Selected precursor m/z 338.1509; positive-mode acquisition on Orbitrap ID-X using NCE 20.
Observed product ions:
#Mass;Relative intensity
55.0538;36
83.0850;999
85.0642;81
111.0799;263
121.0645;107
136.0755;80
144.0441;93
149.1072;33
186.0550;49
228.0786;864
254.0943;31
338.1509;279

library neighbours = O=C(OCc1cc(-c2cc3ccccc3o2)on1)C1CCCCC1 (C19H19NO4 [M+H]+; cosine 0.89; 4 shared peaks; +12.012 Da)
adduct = [M+H]+
neutral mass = 337.1445
formula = C18H24ClNO3
precursor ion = C18H25ClNO3+
groups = amide; benzene ring; aryl chloride
smiles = O=C(Nc1cc(Cl)ccc1OCC1CCCO1)C1CCCCC1
name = N-[5-chloro-2-(tetrahydro-2-furanylmethoxy)phenyl]cyclohexanecarboxamide
